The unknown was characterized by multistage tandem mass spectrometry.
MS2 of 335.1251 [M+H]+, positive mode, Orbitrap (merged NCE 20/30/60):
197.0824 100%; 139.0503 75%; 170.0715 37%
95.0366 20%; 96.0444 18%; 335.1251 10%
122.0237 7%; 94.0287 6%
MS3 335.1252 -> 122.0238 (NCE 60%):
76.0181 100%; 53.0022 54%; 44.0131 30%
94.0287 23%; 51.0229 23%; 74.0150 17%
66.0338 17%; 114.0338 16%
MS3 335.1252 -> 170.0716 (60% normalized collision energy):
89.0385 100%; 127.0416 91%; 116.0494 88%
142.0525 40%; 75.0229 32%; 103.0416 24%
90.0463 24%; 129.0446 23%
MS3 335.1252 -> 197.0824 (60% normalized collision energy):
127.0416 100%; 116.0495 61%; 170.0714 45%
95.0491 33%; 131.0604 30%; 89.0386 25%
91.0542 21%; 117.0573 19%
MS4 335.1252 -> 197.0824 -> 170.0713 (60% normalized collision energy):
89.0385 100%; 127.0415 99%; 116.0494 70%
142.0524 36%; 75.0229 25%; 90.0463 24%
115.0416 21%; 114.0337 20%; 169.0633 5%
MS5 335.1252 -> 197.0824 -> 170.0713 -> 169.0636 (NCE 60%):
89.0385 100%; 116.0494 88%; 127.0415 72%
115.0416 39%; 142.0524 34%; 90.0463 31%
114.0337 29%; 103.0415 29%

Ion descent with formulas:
C17H15N6O2+ -(C11H11N5)-> C6H4NO2+
C17H15N6O2+ -(C6H6N2O2)-> C11H9N4+ -(CHN)-> C10H8N3+ -(H)-> C10H7N3+
{"formula": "C17H14N6O2", "smiles": "Cn1nc(-c2ccccc2)c2c(NC(=O)c3cncc(O)c3)[nH]nc21"}
